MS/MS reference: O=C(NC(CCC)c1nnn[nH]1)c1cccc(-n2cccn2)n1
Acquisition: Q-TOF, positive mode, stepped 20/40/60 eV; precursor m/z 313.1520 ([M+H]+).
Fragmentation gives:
minor, ≤ 5 %: [171.067; 143.048; 146.070; 189.077]
intermediate, 5–30 %: [225.114; 90.034]
dominant, > 30 %: [144.056; 243.125; 117.045; 172.051]
